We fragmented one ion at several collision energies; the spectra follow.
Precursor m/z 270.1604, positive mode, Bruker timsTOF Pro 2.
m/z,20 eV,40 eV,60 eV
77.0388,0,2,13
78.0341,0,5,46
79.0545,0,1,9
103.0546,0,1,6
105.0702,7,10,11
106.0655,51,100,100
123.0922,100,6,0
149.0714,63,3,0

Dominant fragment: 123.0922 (C7H11N2+) at low energy, 106.0655 (C7H8N+) at high energy.
adduct	[M+H]+
formula	C16H19N3O
smiles	CC(NC(=O)NC(C)c1ccccn1)c1ccccc1
